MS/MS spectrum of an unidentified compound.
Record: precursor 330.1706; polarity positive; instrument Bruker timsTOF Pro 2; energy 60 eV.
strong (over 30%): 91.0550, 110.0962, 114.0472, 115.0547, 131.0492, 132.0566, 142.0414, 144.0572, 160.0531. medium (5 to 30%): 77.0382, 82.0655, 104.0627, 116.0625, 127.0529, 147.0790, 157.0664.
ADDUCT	[M+H]+
FORMULA	C19H23NO4
GROUPS	carboxylic acid; amide; methoxy; benzene ring; pyrrolidine
SMILES	COc1ccc(C2CC2C(=O)N2CCC3(C(=O)O)CCCC23)cc1
